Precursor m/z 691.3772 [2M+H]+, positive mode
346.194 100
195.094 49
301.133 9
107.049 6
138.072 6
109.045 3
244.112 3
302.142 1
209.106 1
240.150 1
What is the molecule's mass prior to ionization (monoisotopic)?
345.1853
Candidate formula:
C19H24FN3O2
Which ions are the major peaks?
138.072 C8H9FN+; 109.045 C7H6F+; 107.049 C7H7O+
Substructure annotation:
phenol, tertiary amine, urea, benzene ring, aryl fluoride
Suggested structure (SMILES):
c1cc(CNC(=O)N(C)Cc2ccc(O)cc2)cc(F)c1CN(C)C
Putative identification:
3-({4-[(dimethylamino)methyl]-3-fluorophenyl}methyl)-1-[(4-hydroxyphenyl)methyl]-1-methylurea
MS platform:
Bruker timsTOF Pro 2
Energy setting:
20/40/60 eV combined
CCS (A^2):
246.0
